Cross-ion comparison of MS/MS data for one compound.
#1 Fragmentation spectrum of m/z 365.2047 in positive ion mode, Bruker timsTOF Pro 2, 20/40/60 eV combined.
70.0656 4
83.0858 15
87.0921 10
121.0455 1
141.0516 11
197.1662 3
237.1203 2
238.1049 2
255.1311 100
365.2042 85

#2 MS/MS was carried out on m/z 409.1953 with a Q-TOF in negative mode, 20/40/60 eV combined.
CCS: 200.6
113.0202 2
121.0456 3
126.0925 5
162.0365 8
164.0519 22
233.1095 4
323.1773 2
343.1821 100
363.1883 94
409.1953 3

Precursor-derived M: 364.1974 from 365.2047 as [M+H]+, 364.1971 from 409.1953 as [M+HCOO]-.
Formula: C20H26F2N2O2
Fragments: from the [M+HCOO]- precursor, 363.1883 C20H25F2N2O2-, 343.1821 C20H24FN2O2-, 164.0519 C9H7FNO-, 162.0365 C9H5FNO-, 126.0925 C7H12NO-
Smiles: Fc1c(F)cccc1CCC(=O)NC1CCN(C(=O)C2CCCCC2)C1
